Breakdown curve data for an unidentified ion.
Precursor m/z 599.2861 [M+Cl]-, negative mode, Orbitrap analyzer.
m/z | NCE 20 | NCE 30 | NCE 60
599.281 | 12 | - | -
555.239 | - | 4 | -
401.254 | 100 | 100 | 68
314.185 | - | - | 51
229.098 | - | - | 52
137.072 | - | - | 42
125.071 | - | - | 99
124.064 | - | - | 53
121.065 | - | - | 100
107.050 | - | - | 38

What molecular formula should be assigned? C28H44N4O8
Substance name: Mizagliflozin
Predicted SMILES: Cc1cc(OCCCNCC(C)(C)C(N)=O)ccc1Cc1c(OC2OC(CO)C(O)C(O)C2O)n[nH]c1C(C)C
